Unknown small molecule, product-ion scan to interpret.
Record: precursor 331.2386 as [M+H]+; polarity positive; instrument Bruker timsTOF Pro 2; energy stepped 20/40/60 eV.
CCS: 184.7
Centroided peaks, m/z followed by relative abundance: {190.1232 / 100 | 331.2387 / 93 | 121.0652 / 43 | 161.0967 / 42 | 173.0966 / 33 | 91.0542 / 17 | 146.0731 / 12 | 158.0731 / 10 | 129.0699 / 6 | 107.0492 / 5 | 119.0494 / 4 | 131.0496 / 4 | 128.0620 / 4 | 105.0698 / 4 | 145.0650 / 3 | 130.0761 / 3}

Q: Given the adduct [M+H]+, what is the neutral mass? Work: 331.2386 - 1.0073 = 330.2313 Da.
My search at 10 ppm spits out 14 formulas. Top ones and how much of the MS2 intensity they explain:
C20H30N2O2 +1.8 ppm, 99%
C15H31ClN6 +4.4 ppm, 87%
C13H27FN8O +6.5 ppm, 32%
Going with C20H30N2O2 here - most fragments fit it, +1.8 ppm off, RDBE 7.
Fragment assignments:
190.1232 C12H16NO+, loss of C8H15NO
173.0966 C12H13O+, loss of C8H18N2O
161.0967 C11H13O+, loss of C9H18N2O
158.0731 C11H10O+, loss of C9H21N2O
146.0731 C10H10O+, loss of C10H21N2O
129.0699 C10H9+, loss of C10H22N2O2
121.0652 C8H9O+, loss of C12H22N2O
107.0492 C7H7O+, loss of C13H24N2O
91.0542 C7H7+, loss of C13H24N2O2; benzyl/tropylium
These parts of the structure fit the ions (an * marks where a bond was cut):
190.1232 *CN1CCCC1c1cccc(OC)c1
161.0967 *CCCC(*)c1cccc(OC)c1
146.0731 *CCC(*)c1cccc(OC)c1
121.0652 *C(*)c1cccc(OC)c1
The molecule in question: N-cyclohexyl-3-[2-(3-methoxyphenyl)pyrrolidin-1-yl]propanamide (C20H30N2O2), SMILES COc1cccc(C2CCCN2CCC(=O)NC2CCCCC2)c1.
Why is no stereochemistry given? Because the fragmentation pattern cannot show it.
